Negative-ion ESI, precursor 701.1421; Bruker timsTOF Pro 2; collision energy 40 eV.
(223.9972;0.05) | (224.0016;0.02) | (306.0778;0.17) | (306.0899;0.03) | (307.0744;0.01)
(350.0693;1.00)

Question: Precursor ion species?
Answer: [2M-H]-
Question: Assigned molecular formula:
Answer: C14H16F3NO4S
Question: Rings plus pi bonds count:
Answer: 6
Question: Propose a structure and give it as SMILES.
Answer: O=C(O)CCC1CCCN1S(=O)(=O)c1cccc(C(F)(F)F)c1
Question: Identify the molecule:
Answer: 3-{1-[3-(trifluoromethyl)benzenesulfonyl]pyrrolidin-2-yl}propanoic acid
